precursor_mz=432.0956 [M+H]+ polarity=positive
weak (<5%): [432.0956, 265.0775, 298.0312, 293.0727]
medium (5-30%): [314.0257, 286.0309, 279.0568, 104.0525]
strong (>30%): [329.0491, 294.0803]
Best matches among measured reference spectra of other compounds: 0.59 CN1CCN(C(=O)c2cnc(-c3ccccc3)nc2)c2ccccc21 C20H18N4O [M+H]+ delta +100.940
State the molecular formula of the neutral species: C21H19ClFN3O2S
What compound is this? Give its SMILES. COc1ccc(Nc2c(C(=O)N3CCSCC3)cnc3ccc(F)cc23)cc1Cl
MS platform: Orbitrap ID-X
Which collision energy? NCE 45
